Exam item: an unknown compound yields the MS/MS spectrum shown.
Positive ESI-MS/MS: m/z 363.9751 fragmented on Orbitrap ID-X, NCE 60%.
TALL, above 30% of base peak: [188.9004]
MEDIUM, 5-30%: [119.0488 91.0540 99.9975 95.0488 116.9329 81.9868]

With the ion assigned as [M+H]+, the free molecule has mass 363.9751 - 1.0073 = 362.9678.
Elemental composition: C14H10BrN3O2S, +0.3 ppm, RDBE 11.
Consistent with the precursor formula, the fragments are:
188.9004 C5H2BrOS+, loss of C9H9N3O
91.0540 C7H7+, loss of C7H4BrN3O2S
81.9868 C4H2S+, loss of C10H9BrN3O2
Likely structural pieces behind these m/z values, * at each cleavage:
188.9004 *C(=O)c1ccc(Br)s1
91.0540 *c1ccc(C)cc1
81.9868 *c1ccc(*)s1
Matched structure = KKL-10, C14H10BrN3O2S, Cc1ccc(-c2nnc(NC(=O)c3ccc(Br)s3)o2)cc1
